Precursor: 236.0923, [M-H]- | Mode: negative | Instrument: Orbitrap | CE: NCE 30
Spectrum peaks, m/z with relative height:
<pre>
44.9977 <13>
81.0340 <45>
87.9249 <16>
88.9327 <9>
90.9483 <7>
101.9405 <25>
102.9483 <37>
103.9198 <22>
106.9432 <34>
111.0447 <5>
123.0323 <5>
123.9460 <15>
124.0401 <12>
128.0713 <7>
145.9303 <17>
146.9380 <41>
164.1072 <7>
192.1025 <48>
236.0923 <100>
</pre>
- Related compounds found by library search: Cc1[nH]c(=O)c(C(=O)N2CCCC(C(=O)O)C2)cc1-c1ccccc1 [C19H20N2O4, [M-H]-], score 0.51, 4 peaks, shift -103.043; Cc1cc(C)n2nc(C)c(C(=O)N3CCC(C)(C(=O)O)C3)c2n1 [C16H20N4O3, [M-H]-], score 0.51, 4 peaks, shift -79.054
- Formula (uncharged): C12H15NO4
- Formula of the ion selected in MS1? C12H14NO4-
